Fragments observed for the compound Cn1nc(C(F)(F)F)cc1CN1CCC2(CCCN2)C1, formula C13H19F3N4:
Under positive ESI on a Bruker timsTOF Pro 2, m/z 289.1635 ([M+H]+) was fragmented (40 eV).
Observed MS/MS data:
163.0487 (999) | 110.0972 (286) | 110.0222 (21) | 109.0893 (72) | 108.0814 (48) | 98.0974 (20) | 96.0813 (22) | 94.0657 (20) | 82.0654 (37) | 80.0497 (29)
